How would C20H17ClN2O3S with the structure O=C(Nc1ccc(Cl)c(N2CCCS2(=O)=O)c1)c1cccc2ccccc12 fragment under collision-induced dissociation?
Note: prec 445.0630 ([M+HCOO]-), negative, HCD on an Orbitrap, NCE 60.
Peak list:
<peaks>
(63.962 | 3.9)
(126.011 | 6.8)
(179.001 | 10.7)
(307.063 | 100.0)
</peaks>
